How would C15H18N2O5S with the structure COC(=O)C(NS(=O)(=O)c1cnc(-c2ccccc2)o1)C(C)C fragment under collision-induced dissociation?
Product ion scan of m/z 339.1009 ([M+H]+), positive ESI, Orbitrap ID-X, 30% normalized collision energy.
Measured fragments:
strong (over 30%): 144.044 [C9H6NO+], 146.060 [C9H8NO+], 279.080 [C13H15N2O3S+]
medium (5 to 30%): 105.033, 116.049 [C8H6N+], 166.053 [C5H12NO3S+], 210.022 [C9H8NO3S+], 339.101 [C15H19N2O5S+]
weak (up to 5%): 70.065 [C4H8N+], 144.102, 145.052 [C9H7NO+]
